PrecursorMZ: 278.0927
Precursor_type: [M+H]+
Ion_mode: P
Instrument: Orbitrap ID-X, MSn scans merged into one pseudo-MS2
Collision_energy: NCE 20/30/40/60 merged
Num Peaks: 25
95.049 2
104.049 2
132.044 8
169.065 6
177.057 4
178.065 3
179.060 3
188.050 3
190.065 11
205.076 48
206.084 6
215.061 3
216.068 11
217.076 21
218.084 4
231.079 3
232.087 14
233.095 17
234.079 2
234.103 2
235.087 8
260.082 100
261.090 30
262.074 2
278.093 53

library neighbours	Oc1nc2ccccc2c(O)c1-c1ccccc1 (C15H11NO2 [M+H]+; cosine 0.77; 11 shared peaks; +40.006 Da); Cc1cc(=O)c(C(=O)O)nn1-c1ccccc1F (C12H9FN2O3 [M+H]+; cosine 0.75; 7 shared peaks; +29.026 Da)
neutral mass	277.0851
candidate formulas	C7H13FN7O2P (+0.7 ppm), C16H11N3O2 (+1.1 ppm), C8H12F5N3O2 (+1.6 ppm), C6H17F2N5OS2 (+4.2 ppm); 16 CHNOPSFCl formulas within 5 ppm
formula	C16H11N3O2
name	INDIRUBIN-3'-MONOXIME
smiles	O=Nc1c(-c2c(O)[nH]c3ccccc23)[nH]c2ccccc12
